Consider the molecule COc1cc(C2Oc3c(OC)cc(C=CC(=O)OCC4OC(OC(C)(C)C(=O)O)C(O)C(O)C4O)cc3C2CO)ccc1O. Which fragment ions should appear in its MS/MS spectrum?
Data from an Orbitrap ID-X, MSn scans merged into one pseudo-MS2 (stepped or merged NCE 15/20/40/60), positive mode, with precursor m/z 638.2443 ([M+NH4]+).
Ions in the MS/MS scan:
355.1175 100 C20H19O6+
337.1072 52 C20H17O5+
325.1072 40 C19H17O5+
305.0810 29 C19H13O4+
137.0596 28 C8H9O2+
201.0547 24 C12H9O3+
147.0439 21 C9H7O2+
290.0577 19 C18H10O4+
234.0676 15 C16H10O2+
339.1142 15
487.1599 14 C25H27O10+
277.0861 13 C18H13O3+
262.0625 11 C17H10O3+
517.1704 10 C26H29O11+
265.0860 9 C17H13O3+
339.1184 9
206.0728 6
205.0649 6
233.0597 6 C16H9O2+
94.0413 6 C6H6O+
